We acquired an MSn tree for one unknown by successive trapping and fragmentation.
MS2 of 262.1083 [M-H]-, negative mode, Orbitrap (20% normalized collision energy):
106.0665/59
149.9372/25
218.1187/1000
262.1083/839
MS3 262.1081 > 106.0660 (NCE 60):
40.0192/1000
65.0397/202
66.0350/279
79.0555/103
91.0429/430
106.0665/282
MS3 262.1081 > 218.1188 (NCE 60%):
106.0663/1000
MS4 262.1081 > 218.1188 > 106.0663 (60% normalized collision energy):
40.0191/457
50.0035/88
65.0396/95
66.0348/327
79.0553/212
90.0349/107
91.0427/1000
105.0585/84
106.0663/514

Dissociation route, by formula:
C14H16NO4- -(C7H8O4)-> C7H8N-
C14H16NO4- -(CO2)-> C13H16NO2- -(C6H8O2)-> C7H8N-
1. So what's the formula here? C14H17NO4
2. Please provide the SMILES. Cc1cc(NC(=O)C2CCOCC2)ccc1C(=O)O
